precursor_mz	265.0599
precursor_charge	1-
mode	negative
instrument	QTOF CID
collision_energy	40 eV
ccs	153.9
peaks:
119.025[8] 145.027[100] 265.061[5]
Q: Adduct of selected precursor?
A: [M-H]-
Q: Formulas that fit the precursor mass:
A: C13H9F3N2O (+1.8 ppm), C10H10F4N2O2 (-2.5 ppm), C16H8F2N2 (+6.1 ppm); 32 CHNOPSFCl formulas within 10 ppm
Q: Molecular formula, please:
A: C13H9F3N2O
Q: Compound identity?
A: N-(pyridin-4-yl)-3-(trifluoromethyl)benzamide
Q: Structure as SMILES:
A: O=C(Nc1ccncc1)c1cccc(C(F)(F)F)c1
